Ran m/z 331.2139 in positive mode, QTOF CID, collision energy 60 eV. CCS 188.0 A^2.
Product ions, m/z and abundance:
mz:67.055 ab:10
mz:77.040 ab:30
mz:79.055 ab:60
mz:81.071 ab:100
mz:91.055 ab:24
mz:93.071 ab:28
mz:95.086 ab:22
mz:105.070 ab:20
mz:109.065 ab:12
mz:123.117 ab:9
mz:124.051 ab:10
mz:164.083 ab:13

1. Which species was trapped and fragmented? [M+H]+
2. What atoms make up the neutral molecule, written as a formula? C18H26N4O2
3. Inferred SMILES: CC(C)=CC1C(C(=O)NC2CCN(c3ncc[nH]c3=O)C2)C1(C)C
